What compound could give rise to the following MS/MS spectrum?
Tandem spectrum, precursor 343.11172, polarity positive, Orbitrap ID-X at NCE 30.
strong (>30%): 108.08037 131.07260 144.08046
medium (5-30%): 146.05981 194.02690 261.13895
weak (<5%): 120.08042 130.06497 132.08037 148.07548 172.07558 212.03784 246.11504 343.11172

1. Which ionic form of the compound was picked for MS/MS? [M+H]+
2. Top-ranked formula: C18H18N2O3S
3. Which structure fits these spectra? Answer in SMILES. Cc1ccc(NC(=O)CS(=O)(=O)c2cn(C)c3ccccc23)cc1
